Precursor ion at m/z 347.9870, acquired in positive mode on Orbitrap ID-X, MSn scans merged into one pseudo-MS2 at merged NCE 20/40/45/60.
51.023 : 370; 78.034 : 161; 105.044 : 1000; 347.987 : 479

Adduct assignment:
[M+H]+
Monoisotopic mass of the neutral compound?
346.9799
Which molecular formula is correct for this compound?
C14H7Cl2N5S
What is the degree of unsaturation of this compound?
13
Elucidated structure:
Clc1ccc(-c2nn3c(-c4ccncc4)nnc3s2)c(Cl)c1
Which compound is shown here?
6-(2,4-dichlorophenyl)-3-(4-pyridinyl)[1,2,4]triazolo[3,4-b][1,3,4]thiadiazole
